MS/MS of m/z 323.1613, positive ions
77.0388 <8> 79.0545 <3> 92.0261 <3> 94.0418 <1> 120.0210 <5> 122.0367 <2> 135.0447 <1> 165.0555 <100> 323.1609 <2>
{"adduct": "[M+H]+", "formula": "C16H22N2O5", "fragments": "165.0555 C9H9O3+, 120.0210 C7H4O2+, 77.0388 C6H5+", "diagnostic_ions": "77.0388 = phenyl", "rdbe": "7", "groups": "amide; methoxy; tertiary amine; benzene ring; pyrrolidine", "smiles": "COCC1(C(N)=O)CCCN1Cc1cc(OC)c2c(c1)OCO2", "instrument": "Bruker timsTOF Pro 2", "collision_energy": "20/40/60 eV combined", "ccs": "175.0"}
